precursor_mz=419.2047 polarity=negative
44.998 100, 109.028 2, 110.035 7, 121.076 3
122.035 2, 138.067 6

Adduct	[M+HCOO]-
Formula	C18H26N6O3
Precursor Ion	C19H27N6O5-
Groups	lactam, methoxy, pyrazole, pyrimidine
Smiles	CCOc1cc(NCC2CC(=O)N(CCOC)C2c2cnn(C)c2)ncn1
Instrument	Orbitrap ID-X
Collision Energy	NCE 60
